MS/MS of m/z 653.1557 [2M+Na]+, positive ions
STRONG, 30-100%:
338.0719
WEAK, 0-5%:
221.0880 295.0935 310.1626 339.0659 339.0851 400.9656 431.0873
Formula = C13H12F3N3O3
Instrument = Bruker timsTOF Pro 2
Collision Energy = 40 eV
Ccs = 238.5
